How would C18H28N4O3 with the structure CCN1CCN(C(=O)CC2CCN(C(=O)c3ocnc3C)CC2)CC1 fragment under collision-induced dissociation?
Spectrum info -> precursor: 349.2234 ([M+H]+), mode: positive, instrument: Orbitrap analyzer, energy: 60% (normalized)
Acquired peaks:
44.049  9 <C2H6N+>; 54.034  3 <C3H4N+>; 58.065  3 <C3H8N+>; 72.080  40 <C4H10N+>; 82.028  27 <C4H4NO+>; 82.065  4 <C5H8N+>; 83.049  10 <C5H7O+>; 84.080  3 <C5H10N+>; 87.091  10 <C4H11N2+>; 110.023  85 <C5H4NO2+>; 113.107  13 <C6H13N2+>; 115.123  100 <C6H15N2+>; 191.081  13 <C10H11N2O2+>
